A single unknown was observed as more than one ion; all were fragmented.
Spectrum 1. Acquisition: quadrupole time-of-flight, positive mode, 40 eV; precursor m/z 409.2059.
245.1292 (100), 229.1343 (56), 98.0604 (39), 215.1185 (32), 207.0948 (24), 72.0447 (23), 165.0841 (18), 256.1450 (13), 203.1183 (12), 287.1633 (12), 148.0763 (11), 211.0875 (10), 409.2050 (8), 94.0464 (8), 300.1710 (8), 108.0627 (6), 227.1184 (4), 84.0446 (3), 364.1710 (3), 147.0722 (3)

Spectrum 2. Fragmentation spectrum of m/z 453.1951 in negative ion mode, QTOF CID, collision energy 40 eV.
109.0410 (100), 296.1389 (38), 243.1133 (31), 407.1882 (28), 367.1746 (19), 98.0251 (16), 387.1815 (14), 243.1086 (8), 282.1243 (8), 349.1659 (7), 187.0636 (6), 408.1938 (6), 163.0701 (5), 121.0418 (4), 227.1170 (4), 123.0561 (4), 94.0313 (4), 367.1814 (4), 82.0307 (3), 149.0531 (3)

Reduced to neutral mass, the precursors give 408.1986 from 409.2059 as [M+H]+, 408.1969 from 453.1951 as [M+HCOO]-.
Formula: C20H26F2N4O3
Fragments: from the [M+H]+ precursor, 207.0948 C8H13F2N2O2+, 203.1183 C12H15N2O+, 165.0841 C6H11F2N2O+, 98.0604 C5H8NO+, 72.0447 C3H6NO+
Smiles: COc1cccc(-n2nc(C)c(C3COCCN3CC(=O)NCC(F)F)c2C)c1
Name: N-(2,2-difluoroethyl)-2-{3-[1-(3-methoxyphenyl)-3,5-dimethyl-1H-pyrazol-4-yl]morpholin-4-yl}acetamide
